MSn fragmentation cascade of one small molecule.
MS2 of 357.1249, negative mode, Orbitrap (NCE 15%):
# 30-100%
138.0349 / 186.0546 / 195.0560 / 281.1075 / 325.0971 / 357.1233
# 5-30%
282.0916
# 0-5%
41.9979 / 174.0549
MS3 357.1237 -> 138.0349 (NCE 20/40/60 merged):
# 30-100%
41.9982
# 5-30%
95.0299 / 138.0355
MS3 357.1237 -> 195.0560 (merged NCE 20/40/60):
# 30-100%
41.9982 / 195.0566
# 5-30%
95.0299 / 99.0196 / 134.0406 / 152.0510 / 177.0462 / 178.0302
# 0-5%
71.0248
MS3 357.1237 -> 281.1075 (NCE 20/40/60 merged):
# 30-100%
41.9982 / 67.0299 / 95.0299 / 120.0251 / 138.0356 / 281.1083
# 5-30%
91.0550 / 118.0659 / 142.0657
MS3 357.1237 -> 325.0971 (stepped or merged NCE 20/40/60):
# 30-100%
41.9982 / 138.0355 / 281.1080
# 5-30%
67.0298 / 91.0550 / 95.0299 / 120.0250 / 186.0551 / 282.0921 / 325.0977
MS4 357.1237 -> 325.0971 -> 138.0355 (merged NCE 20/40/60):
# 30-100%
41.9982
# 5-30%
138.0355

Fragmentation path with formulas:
C19H18FN2O4- -(C9H14FNO4)-> C10H4N-
C19H18FN2O4- -(C7H11FO3)-> C12H7N2O-
C19H18FN2O4- -(CH4O)-> C18H14FN2O3- -(C11H9NO2)-> C7H5FNO-
{"adduct": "[M-H]-", "formula": "C19H19FN2O4", "smiles": "O=C(NCC(=O)NC(Cc1ccccc1)C(=O)OC)c1ccc(F)cc1"}
